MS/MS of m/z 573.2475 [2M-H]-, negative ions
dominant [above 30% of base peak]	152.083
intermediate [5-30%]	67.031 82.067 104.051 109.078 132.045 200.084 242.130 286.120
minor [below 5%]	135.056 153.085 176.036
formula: C15H17N3O3
precursor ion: C30H33N6O6-
rdbe: 9
smiles: c1ccc(C(=O)O)cc1CNC(=O)c1ccnn1CCC
instrument: Bruker timsTOF Pro 2
collision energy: 60 eV
ccs: 236.9
